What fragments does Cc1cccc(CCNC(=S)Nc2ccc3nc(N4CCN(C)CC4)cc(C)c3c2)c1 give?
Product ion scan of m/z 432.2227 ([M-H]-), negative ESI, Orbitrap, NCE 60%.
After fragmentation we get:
above 30% of base peak	171.0793 [C10H9N3-] 197.0948 [C12H11N3-] 255.1604 [C15H19N4-]
5-30%	57.9751 [CNS-] 184.0869 [C11H10N3-] 196.0873 [C12H10N3-] 280.1556
below 5%	170.0838 [C11H10N2-] 211.0977 226.1217 [C13H14N4-]
